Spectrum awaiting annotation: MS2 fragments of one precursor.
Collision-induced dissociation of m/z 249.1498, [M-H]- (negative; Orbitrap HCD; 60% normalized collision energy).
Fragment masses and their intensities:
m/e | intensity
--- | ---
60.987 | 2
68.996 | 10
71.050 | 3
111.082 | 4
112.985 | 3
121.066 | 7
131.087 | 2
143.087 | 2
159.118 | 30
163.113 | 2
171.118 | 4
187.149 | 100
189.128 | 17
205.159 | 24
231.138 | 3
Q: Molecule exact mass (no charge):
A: 250.1569
Q: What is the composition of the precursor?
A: C15H21O3-
Q: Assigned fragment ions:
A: 205.159 C14H21O-, 189.128 C13H17O-, 187.149 C14H19-, 171.118 C13H15-, 159.118 C12H15-, 121.066 C8H9O-, 111.082 C7H11O-
Q: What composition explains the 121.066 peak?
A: C8H9O-
Q: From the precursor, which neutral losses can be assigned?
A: CO2 (carbon dioxide) to 205.159
Q: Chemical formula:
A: C15H22O3
Q: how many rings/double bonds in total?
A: 5
Q: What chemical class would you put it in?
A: Prenol lipids / Sesquiterpenoids
Q: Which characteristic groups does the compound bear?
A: carboxylic acid, alcohol
Q: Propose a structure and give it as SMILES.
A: CC1CCC2C(C(=O)O)=CC3(O)CC(C)(C)CC123
